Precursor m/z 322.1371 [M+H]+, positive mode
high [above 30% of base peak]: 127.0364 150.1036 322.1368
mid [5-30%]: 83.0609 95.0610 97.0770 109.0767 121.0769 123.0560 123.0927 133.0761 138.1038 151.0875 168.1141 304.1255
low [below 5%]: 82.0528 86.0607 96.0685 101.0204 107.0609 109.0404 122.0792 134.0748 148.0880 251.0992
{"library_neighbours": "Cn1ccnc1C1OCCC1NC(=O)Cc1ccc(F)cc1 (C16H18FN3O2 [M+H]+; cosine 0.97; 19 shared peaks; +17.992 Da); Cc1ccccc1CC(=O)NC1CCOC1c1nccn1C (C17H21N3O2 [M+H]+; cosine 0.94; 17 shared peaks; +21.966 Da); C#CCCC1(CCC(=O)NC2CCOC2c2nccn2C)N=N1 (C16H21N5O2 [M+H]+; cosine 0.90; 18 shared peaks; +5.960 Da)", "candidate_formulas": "C16H17F2N3O2 (+2.9 ppm), C13H21F2N3O2S (-7.6 ppm), C9H14F3N9O (+7.7 ppm), C10H22ClF2N3O4 (+9.8 ppm); 41 CHNOPSFCl formulas within 10 ppm", "formula": "C16H17F2N3O2", "precursor_ion": "C16H18F2N3O2+", "smiles": "Cn1ccnc1C1OCCC1NC(=O)Cc1ccc(F)c(F)c1", "name": "2-(3,4-difluorophenyl)-N-[(2S,3S)-2-(1-methyl-1H-imidazol-2-yl)oxolan-3-yl]acetamide", "instrument": "Bruker timsTOF Pro 2", "collision_energy": "20/40/60 eV combined", "ccs": "172.4"}
